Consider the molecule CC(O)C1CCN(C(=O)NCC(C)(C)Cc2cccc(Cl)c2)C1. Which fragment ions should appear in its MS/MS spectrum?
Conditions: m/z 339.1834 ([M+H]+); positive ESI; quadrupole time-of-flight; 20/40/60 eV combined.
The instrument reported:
68.050 <0.05> [C4H6N+] / 69.057 <0.04> [C4H7N+] / 69.070 <0.10> [C5H9+] / 70.067 <0.06> [C4H8N+] / 81.070 <0.05> [C6H9+] / 96.082 <0.03> [C6H10N+] / 98.097 <0.91> [C6H12N+] / 103.055 <0.04> / 116.108 <1.00> [C6H14NO+] / 125.016 <0.14> [C7H6Cl+] / 139.032 <0.06> / 142.087 <0.13> [C7H12NO2+] / 339.184 <0.87> [C18H28ClN2O2+]
CCS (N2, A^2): 176.5
